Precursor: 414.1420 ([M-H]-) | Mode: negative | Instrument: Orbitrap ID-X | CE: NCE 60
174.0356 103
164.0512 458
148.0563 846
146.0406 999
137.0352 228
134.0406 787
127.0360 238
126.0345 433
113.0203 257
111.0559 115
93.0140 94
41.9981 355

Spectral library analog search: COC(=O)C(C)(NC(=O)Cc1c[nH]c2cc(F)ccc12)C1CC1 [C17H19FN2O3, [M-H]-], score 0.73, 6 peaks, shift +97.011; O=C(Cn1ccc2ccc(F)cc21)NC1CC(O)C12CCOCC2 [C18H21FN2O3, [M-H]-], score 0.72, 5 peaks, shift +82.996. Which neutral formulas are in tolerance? C22H20F3N3O2 (-3.6 ppm), C23H24F2NO2P (-4.8 ppm), C18H24F2N3O4P (+4.9 ppm); 71 CHNOPSFCl formulas within 5 ppm. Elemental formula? C22H20F3N3O2. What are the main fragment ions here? 164.0512 C9H7FNO-, 148.0563 C9H7FN-, 146.0406 C9H5FN-, 134.0406 C8H5FN-, 127.0360 C7H5F2-, 126.0345 C9H4N-, 113.0203 C6H3F2-, 41.9981 CNO-. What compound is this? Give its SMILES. C1CCN(Cc2ccc(F)cc2F)C(=O)C1NC(=O)Cc1c[nH]c2ccc(F)cc12.
